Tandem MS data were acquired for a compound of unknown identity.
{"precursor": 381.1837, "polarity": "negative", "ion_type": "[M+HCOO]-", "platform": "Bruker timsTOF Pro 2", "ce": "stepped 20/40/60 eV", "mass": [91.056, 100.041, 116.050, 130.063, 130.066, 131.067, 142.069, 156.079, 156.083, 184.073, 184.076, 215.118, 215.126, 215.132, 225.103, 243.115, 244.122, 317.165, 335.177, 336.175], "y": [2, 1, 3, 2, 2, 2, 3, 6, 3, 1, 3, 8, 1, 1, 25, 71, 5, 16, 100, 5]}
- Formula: C21H24N2O2
- Compound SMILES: C(c1ccccc1)C(O)CNC(=O)CCCc1c[nH]c2ccccc12
